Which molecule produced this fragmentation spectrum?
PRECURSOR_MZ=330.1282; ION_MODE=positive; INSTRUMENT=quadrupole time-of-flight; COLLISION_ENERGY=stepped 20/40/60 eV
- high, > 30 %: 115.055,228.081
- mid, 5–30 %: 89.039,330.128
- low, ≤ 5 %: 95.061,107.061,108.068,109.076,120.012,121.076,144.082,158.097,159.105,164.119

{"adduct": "[M+H]+", "neutral_mass": "329.1198", "precursor_ion": "C17H20N3O2S+", "formula": "C17H19N3O2S", "rdbe": "10", "groups": "tertiary amine; benzene ring; pyrazole; alkyne", "smiles": "Cn1cc(C2CS(=O)(=O)CCN2CC#Cc2ccccc2)cn1", "name": "3-(1-methyl-1H-pyrazol-4-yl)-4-(3-phenylprop-2-yn-1-yl)-1lambda6-thiomorpholine-1,1-dione"}
